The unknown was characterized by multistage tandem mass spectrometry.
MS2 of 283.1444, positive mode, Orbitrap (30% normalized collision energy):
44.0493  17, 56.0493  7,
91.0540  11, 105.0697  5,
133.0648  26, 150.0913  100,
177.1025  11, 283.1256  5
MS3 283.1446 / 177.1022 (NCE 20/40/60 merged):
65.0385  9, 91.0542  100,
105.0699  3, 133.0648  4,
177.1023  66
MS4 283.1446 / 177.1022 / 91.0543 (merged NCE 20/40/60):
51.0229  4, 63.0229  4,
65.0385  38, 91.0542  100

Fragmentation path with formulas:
C17H19N2O2+, minus C7H6O gives C10H13N2O+, minus C3H6N2O gives C7H7+
- Adduct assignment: [M+H]+
- Based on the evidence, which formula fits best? C17H18N2O2
- Best-matching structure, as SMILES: O=C(NCc1ccccc1)N1CCOc2ccccc2C1
